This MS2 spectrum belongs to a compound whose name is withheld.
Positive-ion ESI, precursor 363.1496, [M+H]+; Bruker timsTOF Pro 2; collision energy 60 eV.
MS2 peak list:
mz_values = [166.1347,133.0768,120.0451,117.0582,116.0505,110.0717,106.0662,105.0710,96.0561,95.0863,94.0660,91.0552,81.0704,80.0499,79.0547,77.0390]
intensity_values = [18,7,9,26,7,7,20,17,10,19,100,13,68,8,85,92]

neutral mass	362.1413
precursor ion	C17H23N4O3S+
fragments	94.0660 C6H8N+; 79.0547 C6H7+; 77.0390 C6H5+
diagnostic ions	77.0390 = phenyl
formula	C17H22N4O3S
rdbe	9
groups	amide; benzene ring
smiles	O=C(CS(=O)(=O)c1nc(CCC2CCCC2)n[nH]1)Nc1ccccc1
